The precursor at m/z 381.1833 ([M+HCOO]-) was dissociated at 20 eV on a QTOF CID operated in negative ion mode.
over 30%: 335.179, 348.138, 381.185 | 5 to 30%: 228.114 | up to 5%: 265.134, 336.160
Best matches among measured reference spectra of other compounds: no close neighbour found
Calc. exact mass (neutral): 336.1849
State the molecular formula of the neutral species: C18H25FN2O3
Precursor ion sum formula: C19H26FN2O5-
List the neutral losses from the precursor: CH2O2 (formic acid from the adduct) to 335.179
Which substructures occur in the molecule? methoxy, urea, benzene ring, aryl fluoride
SMILES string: COc1cc(C(C)NC(=O)NC2CCOC(C3CC3)C2)ccc1F
